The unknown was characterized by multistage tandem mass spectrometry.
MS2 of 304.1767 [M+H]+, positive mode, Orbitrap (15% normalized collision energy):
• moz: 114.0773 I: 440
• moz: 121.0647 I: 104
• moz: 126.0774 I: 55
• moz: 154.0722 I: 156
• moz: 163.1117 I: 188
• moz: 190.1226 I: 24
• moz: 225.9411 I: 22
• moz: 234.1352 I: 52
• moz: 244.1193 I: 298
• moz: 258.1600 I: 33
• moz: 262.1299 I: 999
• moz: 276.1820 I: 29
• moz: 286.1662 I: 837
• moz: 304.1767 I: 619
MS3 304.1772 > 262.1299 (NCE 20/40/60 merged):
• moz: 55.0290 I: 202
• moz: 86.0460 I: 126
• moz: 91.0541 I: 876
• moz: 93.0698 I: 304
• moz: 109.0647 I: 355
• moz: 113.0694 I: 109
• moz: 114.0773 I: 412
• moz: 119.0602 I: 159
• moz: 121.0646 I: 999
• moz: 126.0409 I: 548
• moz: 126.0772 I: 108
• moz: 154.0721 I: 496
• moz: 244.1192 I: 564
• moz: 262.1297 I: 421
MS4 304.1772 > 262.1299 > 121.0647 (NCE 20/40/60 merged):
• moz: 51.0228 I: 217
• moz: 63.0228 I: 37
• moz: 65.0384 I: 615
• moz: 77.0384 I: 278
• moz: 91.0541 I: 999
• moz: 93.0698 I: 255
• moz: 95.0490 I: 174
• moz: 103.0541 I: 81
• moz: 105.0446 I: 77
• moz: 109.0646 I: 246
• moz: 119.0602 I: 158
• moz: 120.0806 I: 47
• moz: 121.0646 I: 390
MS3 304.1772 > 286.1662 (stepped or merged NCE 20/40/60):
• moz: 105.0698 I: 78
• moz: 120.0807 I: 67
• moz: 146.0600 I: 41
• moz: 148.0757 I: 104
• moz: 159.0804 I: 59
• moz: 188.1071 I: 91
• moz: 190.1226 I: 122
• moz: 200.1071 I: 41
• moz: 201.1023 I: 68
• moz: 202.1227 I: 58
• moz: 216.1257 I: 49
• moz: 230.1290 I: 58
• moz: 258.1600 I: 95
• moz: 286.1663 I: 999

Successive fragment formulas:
C15H22N5O2+ -(C3H6)-> C12H16N5O2+ -(C4H7N5O)-> C8H9O+
C15H22N5O2+ -(H2O)-> C15H20N5O+
formula	C15H21N5O2
smiles	CCn1nnc(NC(=O)COc2cc(C)ccc2C(C)C)n1
